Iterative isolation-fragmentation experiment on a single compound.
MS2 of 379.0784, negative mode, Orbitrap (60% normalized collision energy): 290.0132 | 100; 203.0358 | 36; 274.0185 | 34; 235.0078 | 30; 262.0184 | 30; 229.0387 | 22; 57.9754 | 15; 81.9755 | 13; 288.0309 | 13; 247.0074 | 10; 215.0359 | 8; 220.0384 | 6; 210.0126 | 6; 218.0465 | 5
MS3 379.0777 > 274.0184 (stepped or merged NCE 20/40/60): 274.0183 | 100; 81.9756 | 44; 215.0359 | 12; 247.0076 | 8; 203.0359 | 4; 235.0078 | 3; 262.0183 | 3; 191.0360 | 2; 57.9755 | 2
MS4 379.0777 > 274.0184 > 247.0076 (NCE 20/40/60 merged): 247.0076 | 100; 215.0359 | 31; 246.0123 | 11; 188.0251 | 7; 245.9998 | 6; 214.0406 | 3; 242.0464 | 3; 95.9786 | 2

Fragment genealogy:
C18H12FN6OS- -(C4H8FNO)-> C14H4N5S- -(CHN)-> C13H3N4S-
adduct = [M-H]-
formula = C18H13FN6OS
class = Thiophenes / Aminothiophenes
smiles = N#Cc1ccc(-c2c(-c3ncn[nH]3)sc(N3CCOCC3)c2C#N)c(F)c1
